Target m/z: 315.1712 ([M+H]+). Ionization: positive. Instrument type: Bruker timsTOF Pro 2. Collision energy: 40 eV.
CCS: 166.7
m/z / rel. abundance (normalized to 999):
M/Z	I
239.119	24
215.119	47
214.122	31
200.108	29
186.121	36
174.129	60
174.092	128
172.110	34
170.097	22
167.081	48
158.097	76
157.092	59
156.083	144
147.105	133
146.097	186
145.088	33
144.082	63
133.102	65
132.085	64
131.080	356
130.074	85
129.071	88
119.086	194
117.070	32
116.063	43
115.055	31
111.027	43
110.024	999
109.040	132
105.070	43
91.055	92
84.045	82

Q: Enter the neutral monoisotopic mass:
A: 314.1630
Q: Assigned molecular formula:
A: C18H22N2O3
Q: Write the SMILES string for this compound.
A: Cc1ccc(C)c(C2CN(C(=O)c3cc(C)on3)C(C)CO2)c1
